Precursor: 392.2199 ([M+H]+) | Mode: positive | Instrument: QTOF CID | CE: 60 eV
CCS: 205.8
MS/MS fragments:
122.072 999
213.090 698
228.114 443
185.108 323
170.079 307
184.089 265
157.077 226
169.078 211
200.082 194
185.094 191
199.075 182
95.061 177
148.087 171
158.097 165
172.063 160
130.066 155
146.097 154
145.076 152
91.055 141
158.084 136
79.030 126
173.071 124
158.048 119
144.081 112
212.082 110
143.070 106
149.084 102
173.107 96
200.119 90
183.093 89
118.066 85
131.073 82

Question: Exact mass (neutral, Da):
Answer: 391.2121
Question: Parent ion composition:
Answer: C21H26N7O+
Question: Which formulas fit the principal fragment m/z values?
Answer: 228.114 C13H14N3O+, 185.108 C12H13N2+, 184.089 C11H10N3+, 157.077 C10H9N2+, 122.072 C6H8N3+
Question: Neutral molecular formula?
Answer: C21H25N7O
Question: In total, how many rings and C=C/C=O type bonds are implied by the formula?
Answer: 13
Question: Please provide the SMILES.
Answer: CCc1c(NC(=O)N2CCN(c3cnccn3)CC2)cnn1-c1cccc(C)c1
